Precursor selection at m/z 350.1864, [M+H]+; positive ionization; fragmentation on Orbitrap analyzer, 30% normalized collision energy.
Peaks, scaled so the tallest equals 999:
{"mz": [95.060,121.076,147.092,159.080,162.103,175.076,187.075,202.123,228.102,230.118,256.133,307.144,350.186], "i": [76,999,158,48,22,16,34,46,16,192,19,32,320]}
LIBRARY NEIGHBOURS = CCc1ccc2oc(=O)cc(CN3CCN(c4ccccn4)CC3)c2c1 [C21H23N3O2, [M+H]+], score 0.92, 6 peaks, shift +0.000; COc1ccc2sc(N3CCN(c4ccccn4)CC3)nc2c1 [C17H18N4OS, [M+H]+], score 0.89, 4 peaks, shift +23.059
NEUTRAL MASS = 349.1790
CANDIDATE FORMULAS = C21H23N3O2 (+0.3 ppm), C14H23N9S (-1.7 ppm), C11H24FN9OS (-5.0 ppm); 21 CHNOPSFCl formulas within 5 ppm
FORMULA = C21H23N3O2
SMILES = Cc1cc(C)c2c(CN3CCN(c4ccccn4)CC3)cc(=O)oc2c1
